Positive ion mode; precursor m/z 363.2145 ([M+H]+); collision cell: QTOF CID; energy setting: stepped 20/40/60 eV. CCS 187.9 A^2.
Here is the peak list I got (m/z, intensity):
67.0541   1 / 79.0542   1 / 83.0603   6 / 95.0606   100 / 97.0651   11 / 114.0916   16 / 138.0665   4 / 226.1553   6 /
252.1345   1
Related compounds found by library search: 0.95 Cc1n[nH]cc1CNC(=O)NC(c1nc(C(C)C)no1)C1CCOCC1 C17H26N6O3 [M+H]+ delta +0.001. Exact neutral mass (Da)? 362.2066. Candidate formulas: C9H28ClFN10O2 (+0.8 ppm), C17H26N6O3 (+1.6 ppm), C16H30F4O4 (-2.2 ppm), C15H23FN10 (-5.2 ppm), C17H29ClF2N4 (+6.5 ppm); 38 CHNOPSFCl formulas within 10 ppm. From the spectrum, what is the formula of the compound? C17H26N6O3. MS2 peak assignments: 114.0916 C6H12NO+; 97.0651 C6H9O+; 95.0606 C5H7N2+. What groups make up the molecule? urea, pyrazole. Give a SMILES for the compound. CC(C)c1noc(C(NC(=O)NCc2cnn(C)c2)C2CCOCC2)n1.
